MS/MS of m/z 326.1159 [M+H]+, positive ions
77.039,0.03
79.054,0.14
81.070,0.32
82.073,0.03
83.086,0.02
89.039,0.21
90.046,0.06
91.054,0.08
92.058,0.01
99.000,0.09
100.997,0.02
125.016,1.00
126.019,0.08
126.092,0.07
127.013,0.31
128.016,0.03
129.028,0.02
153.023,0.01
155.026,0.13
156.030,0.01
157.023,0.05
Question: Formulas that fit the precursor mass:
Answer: C17H15F4NO (-1.1 ppm), C16H20ClNO4 (+1.7 ppm), C14H16F5NO2 (-4.6 ppm), C10H20F4NO4P (+6.2 ppm); 56 CHNOPSFCl formulas within 10 ppm
Question: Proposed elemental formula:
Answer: C16H20ClNO4
Question: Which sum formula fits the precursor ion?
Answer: C16H21ClNO4+
Question: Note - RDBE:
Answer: 7
Question: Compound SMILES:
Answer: COc1ccc(Cl)cc1CC(=O)NC1CCC(C(=O)O)CC1
Question: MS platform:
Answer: Bruker timsTOF Pro 2
Question: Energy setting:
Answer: 60 eV
Question: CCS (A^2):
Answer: 181.9
